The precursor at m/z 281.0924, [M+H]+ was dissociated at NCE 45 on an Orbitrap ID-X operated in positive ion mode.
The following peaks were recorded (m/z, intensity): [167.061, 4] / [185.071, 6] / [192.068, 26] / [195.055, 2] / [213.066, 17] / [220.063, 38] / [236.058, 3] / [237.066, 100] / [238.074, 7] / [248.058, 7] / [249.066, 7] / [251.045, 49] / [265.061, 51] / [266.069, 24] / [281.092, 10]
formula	C16H12N2O3
smiles	COc1c(OC)c2nccc3c4ccccc4n(c1=O)c23
name	4,5-DIMETHOXYCANTHIN-6-ONE
main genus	Picrasma
